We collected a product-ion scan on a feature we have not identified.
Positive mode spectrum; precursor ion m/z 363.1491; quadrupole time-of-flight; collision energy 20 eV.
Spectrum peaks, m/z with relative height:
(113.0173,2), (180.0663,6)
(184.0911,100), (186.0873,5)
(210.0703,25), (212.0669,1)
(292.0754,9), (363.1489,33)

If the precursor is [M+H]+, then M = 363.1491 - 1.0073 = 362.1418 Da.
Formula: C17H22N4O3S, +1.6 ppm, RDBE 9 (one of 93 candidates at 10 ppm).
Identify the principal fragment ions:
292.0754 C13H14N3O3S+, loss of pyrrolidine (C4H9N)
210.0703 C9H12N3OS+, loss of C8H11NO2
184.0911 C8H14N3S+, loss of C9H9NO3
180.0663 C9H10NO3+, loss of C8H13N3S
The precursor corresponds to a C17H22N4O3S species with structure COC(=O)c1c(C)[nH]c(C(=O)Nc2nc(CN3CCCC3)cs2)c1C.
